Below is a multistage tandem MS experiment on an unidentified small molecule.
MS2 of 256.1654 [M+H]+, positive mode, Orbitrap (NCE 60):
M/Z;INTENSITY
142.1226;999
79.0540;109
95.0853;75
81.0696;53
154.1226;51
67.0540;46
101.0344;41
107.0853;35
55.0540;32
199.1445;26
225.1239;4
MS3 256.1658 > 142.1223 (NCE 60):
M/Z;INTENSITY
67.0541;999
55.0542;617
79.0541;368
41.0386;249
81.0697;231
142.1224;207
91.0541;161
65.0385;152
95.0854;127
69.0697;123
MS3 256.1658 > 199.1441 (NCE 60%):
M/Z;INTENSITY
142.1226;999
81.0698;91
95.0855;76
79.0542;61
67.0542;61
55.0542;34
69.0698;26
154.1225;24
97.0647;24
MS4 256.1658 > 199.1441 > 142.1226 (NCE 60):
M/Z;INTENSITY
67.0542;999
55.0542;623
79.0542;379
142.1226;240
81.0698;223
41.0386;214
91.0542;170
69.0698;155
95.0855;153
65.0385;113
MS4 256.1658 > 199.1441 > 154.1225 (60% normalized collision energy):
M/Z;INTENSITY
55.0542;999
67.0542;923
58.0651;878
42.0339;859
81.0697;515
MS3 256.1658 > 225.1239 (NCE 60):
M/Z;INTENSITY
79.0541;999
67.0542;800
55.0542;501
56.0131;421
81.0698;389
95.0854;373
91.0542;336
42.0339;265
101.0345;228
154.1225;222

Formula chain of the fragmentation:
C12H22N3O3+ -(C4H6N2O2)-> C8H16NO+
C12H22N3O3+ -(C2H3NO)-> C10H19N2O2+ -(C2H3NO)-> C8H16NO+
C12H22N3O3+ -(C2H3NO)-> C10H19N2O2+ -(CH3NO)-> C9H16NO+
C12H22N3O3+ -(CH5N)-> C11H17N2O3+
{"formula": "C12H21N3O3", "smiles": "CNC(=O)NCC(=O)N1CCC2(CCOCC2)C1"}
